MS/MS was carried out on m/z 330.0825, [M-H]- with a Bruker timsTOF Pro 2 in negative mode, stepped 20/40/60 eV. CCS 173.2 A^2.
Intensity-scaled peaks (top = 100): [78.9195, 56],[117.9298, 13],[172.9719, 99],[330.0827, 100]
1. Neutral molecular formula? C13H22BrN3O2
2. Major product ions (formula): 172.9719 C5H6BrN2-; 78.9195 Br-
3. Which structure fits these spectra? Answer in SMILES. CCc1n[nH]c(C(=O)NC(C(C)C)C(C)(C)O)c1Br
